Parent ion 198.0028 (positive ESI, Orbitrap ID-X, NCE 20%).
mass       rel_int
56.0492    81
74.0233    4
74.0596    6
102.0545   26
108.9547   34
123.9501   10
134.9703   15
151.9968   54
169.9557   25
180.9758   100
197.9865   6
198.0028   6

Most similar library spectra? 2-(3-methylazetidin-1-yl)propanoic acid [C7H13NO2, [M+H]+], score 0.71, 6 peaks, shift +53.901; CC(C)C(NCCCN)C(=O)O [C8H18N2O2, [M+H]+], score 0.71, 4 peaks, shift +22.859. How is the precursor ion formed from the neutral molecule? [M+H]+. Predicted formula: C5H11NO2Se. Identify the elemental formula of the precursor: C5H12NO2Se+. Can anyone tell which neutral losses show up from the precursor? H3N (ammonia) to 180.9758, CH2O2 (formic acid (or H2O + CO)) to 151.9968. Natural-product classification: Amino acids and Peptides; Small peptides. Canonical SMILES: C[Se]CCC(N)C(=O)O. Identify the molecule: L-selenomethionine. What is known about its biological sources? Homo sapiens, Allium sativum.
